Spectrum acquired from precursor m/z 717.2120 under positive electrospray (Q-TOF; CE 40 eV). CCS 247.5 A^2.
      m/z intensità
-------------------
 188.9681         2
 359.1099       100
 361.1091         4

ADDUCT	[2M+H]+
FORMULA	C15H22N2O4S2
GROUPS	amide; lactam; sulfone; thiophene
SMILES	CC(C)(C)C1NC(=O)CCC1NC(=O)c1cc(S(C)(=O)=O)cs1
